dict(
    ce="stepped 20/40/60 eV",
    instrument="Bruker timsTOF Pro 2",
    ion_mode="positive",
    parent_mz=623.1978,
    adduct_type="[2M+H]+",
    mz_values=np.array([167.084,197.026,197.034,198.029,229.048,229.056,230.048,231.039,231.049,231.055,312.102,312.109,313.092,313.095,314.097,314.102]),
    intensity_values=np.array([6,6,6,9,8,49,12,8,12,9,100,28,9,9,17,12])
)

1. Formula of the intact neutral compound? C13H15ClFN5O
2. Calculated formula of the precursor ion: C26H31Cl2F2N10O2+
3. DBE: 8
4. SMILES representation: COC1CC(c2nncn2C)N(c2ncc(Cl)cc2F)C1
